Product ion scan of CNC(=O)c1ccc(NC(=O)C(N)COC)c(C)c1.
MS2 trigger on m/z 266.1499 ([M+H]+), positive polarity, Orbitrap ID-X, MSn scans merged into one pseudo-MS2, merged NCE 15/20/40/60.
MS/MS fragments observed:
44.0494: 16 C2H6N+, 58.0287: 45 C2H4NO+, 74.0600: 33 C3H8NO+, 79.0542: 29, 91.0541: 11 C7H7+
93.0572: 24, 95.0491: 19, 106.0651: 26 C7H8N+, 108.0807: 48 C7H10N+, 134.0599: 76 C8H8NO+
165.1023: 100 C9H13N2O+, 266.1501: 15 C13H20N3O3+
